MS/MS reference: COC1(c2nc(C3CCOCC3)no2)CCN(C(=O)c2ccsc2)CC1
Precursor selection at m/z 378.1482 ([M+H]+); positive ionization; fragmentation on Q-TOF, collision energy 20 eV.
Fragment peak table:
110.990:45[C5H3OS+] 127.087:2[C6H11N2O+] 192.048:4[C10H10NOS+] 220.044:3 224.075:9[C11H14NO2S+] 236.140:3[C12H18N3O2+] 346.122:45[C17H20N3O3S+] 348.122:5 378.149:100[C18H24N3O4S+]
CCS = 178.1
